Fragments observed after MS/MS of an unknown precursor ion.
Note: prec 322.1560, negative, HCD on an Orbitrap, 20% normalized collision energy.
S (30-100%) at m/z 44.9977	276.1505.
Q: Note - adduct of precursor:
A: [M+HCOO]-
Q: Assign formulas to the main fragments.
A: 276.1505 C18H18N3-
Q: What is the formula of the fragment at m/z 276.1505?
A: C18H18N3-
Q: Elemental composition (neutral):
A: C18H19N3
Q: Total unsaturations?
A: 11
Q: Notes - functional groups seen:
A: aniline nitrogen; benzene ring; imidazole
Q: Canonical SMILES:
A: Cc1nc(-c2cccc(NCc3ccccc3)c2)[nH]c1C
